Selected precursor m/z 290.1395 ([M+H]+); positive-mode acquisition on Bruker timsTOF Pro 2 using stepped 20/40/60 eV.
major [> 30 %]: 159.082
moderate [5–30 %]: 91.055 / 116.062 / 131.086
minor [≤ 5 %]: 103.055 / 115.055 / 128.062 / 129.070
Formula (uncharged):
C16H19NO4
Formula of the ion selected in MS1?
C16H20NO4+
Indicative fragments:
91.055 = benzyl/tropylium
Predicted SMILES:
C1(C(=O)O)COCCN1C(=O)c1ccc2c(c1)CCCC2
